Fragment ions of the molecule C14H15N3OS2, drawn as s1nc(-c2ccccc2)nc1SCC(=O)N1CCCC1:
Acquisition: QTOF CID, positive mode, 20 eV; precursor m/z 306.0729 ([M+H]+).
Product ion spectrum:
>30% | 235.0001 [C10H7N2OS2+] / 306.0735 [C14H16N3OS2+]
5-30% | 72.0809 [C4H10N+] / 98.0605 [C5H8NO+] / 144.0482 [C6H10NOS+] / 207.0048 [C9H7N2S2+] / 236.9963
<5% | 163.0328 [C8H7N2S+]
